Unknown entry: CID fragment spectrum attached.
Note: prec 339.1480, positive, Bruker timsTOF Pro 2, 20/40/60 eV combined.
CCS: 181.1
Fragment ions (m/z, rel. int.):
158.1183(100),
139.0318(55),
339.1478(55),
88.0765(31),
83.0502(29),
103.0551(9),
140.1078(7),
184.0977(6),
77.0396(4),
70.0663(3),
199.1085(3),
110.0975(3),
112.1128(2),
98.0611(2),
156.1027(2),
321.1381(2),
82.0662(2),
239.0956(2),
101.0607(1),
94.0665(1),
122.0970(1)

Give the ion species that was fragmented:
[M+H]+
Give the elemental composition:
C17H23ClN2O3
Structure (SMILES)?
Cc1ccc(Cl)cc1CNC(=O)N1CC(C)OC2(CCOC2)C1
